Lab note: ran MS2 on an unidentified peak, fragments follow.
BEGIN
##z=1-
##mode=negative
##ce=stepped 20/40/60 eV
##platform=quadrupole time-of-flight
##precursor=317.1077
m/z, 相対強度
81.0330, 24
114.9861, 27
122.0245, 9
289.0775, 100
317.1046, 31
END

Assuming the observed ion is [M-H]-, M is 317.1077 + 1.0073 = 318.1150 Da.
Formula: C15H18N4O2S, -0.2 ppm, RDBE 9 (one of 58 candidates at 10 ppm).
Fragment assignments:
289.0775 C13H13N4O2S-, loss of ethylene (C2H4)
81.0330 C5H5O-, loss of C10H12N4OS
Match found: C15H18N4O2S / CS(=O)c1nncn1CC(=O)NC1(c2ccccc2)CCC1
